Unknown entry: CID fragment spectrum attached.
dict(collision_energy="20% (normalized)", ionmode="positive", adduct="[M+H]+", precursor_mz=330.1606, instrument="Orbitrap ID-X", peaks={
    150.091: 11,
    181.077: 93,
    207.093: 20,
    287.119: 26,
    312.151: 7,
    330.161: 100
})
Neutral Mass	329.1540
Precursor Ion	C18H21FN3O2+
Formula	C18H20FN3O2
Smiles	Cc1nc(C(=O)N2CCN(c3ccccc3OC)CC2)ccc1F
